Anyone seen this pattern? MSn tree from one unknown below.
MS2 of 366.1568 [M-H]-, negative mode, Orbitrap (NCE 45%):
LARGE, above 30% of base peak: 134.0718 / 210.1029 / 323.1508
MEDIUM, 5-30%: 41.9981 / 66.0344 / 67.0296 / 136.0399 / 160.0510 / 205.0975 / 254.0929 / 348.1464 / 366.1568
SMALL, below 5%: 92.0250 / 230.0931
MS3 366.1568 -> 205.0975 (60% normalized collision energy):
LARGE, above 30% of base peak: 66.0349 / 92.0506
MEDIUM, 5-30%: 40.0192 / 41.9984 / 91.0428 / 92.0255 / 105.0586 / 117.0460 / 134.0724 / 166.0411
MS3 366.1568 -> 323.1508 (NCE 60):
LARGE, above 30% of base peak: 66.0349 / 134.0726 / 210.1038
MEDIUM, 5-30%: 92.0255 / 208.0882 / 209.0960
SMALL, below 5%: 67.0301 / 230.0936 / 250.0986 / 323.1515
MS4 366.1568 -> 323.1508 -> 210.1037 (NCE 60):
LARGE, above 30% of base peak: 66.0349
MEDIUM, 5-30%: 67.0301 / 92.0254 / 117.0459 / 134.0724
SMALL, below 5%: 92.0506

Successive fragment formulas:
C19H20N5O3- -(C8H7N3O)-> C11H13N2O2-
C19H20N5O3- -(CHNO)-> C18H19N4O2- -(C5H7NO2)-> C13H12N3-
Formula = C19H21N5O3
Smiles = Nc1nc(C2CC2)ncc1C(=O)Nc1cccc(C(=O)N2CCOCC2)c1
